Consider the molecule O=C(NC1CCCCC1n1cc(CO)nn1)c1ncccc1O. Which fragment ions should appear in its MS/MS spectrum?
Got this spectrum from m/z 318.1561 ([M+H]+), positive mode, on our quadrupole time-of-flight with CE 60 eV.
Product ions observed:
66.034(4)|77.038(7)|79.055(25)|81.070(43)|94.029(72)|98.097(100)|106.065(4)|134.097(6)
Ion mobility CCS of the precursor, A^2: 172.4
